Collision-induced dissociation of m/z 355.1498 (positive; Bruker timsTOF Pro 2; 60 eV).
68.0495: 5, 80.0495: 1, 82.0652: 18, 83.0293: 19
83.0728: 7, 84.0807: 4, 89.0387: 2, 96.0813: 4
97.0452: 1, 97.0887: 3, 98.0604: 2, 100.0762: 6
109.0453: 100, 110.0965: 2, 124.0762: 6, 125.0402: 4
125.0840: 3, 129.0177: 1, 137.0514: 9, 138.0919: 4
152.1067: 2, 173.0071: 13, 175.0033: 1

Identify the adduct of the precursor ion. [M+H]+. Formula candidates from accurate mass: C16H22N2O7 (-0.5 ppm), C12H27ClN6S2 (-0.5 ppm), C17H20F6O (+1.9 ppm), C17H23FN2O3S (+3.3 ppm), C16H26Cl2F2N2 (-4.5 ppm); 73 CHNOPSFCl formulas within 10 ppm. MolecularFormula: C17H23FN2O3S. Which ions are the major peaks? 173.0071 C7H6FO2S+, 124.0762 C7H10NO+, 109.0453 C7H6F+, 83.0728 C5H9N+, 82.0652 C5H8N+. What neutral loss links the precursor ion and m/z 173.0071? C10H18N2O. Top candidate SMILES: Cc1cccc(F)c1S(=O)(=O)N1CCCC(N2CCCCC2=O)C1.
